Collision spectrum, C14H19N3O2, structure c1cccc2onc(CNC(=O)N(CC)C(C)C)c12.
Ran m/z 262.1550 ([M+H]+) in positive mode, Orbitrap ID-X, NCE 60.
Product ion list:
BIG PEAKS, 30-100% at m/z 41.0385; 43.0541; 44.0130; 72.0441.
MID-SIZE PEAKS, 5-30% at m/z 95.0489; 150.0550.
SMALL PEAKS, 0-5% at m/z 46.0650; 104.0493.
